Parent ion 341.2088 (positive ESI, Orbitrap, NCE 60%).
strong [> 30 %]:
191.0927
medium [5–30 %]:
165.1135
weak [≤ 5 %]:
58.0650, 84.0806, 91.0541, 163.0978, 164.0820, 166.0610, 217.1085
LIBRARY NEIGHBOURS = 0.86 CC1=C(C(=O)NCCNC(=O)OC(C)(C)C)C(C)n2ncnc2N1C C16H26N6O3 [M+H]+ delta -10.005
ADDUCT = [M+H]+
FORMULA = C18H24N6O
FRAGMENTS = 191.0927 C9H11N4O+; 165.1135 C8H13N4+; 163.0978 C8H11N4+
SMILES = Cc1nc(N2CCN(C)CC2)nc(C)c1NC(=O)Nc1ccccc1
